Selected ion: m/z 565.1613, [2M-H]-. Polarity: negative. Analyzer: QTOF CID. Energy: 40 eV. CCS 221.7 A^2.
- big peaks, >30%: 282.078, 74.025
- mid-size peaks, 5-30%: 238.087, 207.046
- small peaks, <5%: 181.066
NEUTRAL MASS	283.0845
FORMULA	C16H13NO4
FRAGMENTS	282.078 C16H12NO4-, 238.087 C15H12NO2-, 207.046 C14H7O2-, 74.025 C2H4NO2-
DIAGNOSTIC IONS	74.025 = glycinate
SMILES	O=C(O)CNC(=O)Cc1cc2c(ccc3ccccc32)o1
